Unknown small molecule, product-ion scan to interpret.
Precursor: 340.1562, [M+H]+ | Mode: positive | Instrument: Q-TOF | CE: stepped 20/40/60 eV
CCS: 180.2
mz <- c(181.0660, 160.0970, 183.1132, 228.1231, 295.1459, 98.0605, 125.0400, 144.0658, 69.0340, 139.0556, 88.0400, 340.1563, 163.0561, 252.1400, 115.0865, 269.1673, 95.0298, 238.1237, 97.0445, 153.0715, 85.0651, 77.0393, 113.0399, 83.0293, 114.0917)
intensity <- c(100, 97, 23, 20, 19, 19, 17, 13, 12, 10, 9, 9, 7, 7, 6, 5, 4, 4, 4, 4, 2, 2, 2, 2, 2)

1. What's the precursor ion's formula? C17H23FNO5+
2. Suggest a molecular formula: C17H22FNO5
3. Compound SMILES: O=C(O)CN(C(=O)CCCOc1ccccc1F)C1CCOCC1
